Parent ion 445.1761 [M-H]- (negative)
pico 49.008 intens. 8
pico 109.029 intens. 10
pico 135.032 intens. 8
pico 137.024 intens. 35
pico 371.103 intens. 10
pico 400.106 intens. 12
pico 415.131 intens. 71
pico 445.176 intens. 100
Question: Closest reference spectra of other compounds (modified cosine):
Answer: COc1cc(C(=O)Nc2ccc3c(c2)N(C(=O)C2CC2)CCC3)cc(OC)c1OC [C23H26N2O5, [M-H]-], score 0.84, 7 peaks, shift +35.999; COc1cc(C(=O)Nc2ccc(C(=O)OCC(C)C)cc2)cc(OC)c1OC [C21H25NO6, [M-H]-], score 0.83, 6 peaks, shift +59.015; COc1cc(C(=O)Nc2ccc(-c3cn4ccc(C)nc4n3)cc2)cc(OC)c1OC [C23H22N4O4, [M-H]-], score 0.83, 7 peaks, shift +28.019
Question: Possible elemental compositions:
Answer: C26H26N2O5 (-1.8 ppm), C25H32FO2PS (-2.4 ppm), C15H28ClN10O2P (+2.4 ppm), C19H31F4O5P (-2.6 ppm), C20H40Cl2O2S2 (-2.9 ppm); 96 CHNOPSFCl formulas within 5 ppm
Question: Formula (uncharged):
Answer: C26H26N2O5
Question: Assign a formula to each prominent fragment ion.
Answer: 400.106 C23H16N2O5-; 371.103 C22H15N2O4-
Question: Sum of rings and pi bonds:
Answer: 15
Question: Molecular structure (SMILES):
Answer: COc1cc(C(=O)Nc2ccc3c(c2)CCCN3C(=O)c2ccccc2)cc(OC)c1OC
Question: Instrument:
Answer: Orbitrap ID-X
Question: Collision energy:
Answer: NCE 20/45/60 merged
